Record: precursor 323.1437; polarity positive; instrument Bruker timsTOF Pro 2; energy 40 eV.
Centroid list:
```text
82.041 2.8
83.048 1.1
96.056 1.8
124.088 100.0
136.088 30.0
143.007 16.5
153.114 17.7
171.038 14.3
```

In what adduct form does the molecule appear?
[M+H]+
State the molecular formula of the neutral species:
C16H20ClFN4
Write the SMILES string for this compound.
CC(C)(NCc1nnc2n1CCCC2)c1cccc(Cl)c1F
